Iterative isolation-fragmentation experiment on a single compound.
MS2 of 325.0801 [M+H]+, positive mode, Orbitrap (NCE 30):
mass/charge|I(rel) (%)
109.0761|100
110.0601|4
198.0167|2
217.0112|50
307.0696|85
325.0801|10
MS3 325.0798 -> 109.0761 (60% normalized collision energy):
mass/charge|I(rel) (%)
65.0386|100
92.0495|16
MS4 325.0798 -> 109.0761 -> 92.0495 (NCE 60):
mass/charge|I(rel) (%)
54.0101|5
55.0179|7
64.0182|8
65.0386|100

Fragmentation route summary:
C15H12F3N2O3+ -(C9H3F3O3)-> C6H9N2+ -(H3N)-> C6H6N+
1. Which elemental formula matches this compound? C15H11F3N2O3
2. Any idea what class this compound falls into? Benzene and substituted derivatives / Trifluoromethylbenzenes
3. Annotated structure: Cc1cccc(NC(=O)c2ccc(C(F)(F)F)cc2C(=O)O)n1
4. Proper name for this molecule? 2-((6-Methylpyridin-2-yl)carbamoyl)-5-(trifluoromethyl)benzoic acid
